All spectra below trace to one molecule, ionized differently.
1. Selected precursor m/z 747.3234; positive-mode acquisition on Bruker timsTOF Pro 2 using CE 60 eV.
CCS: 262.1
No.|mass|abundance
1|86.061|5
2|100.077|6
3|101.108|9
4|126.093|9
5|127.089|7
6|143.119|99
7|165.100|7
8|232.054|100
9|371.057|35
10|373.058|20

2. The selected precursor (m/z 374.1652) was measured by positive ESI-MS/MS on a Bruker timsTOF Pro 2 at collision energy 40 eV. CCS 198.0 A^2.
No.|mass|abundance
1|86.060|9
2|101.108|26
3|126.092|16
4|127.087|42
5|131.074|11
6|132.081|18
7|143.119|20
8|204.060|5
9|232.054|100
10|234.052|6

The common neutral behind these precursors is 373.1581 from 747.3234 as [2M+H]+; 373.1579 from 374.1652 as [M+H]+.
formula: C18H23N5O2S
fragments: from the [2M+H]+ precursor, 232.054 C11H10N3OS+; 143.119 C7H15N2O+; 126.093 C7H12NO+; 101.108 C5H13N2+; 100.077 C5H10NO+
smiles: CC(=O)N1CCN(C(=O)Nc2nnc(-c3cc(C)cc(C)c3)s2)C(C)C1
